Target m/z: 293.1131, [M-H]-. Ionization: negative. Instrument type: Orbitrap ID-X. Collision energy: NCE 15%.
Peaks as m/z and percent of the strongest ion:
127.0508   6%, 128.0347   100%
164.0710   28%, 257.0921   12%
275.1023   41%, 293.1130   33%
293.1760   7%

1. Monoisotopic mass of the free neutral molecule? 294.1216
2. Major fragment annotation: 275.1023 C14H15N2O4-; 164.0710 C9H10NO2-; 128.0347 C5H6NO3-
3. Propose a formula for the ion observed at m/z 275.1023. C14H15N2O4-
4. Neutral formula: C14H18N2O5
5. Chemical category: Carboxylic acids and derivatives / Amino acids, peptides, and analogues
6. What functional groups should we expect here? carboxylic acid; amide; primary amine; benzene ring
7. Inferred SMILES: NC(CCC(=O)NC(Cc1ccccc1)C(=O)O)C(=O)O
8. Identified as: H-gamma-glu-phe-oh
9. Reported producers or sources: Allium sativum, Allium cepa
